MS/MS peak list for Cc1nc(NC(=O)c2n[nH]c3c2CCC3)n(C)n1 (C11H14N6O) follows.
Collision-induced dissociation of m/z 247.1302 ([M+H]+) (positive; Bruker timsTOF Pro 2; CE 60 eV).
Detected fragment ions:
strong (>30%): 77.0394 135.0558
medium (5-30%): 80.0501 113.0827
weak (<5%): 67.0425 79.0300 81.0455 107.0609 139.0621
CCS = 155.8
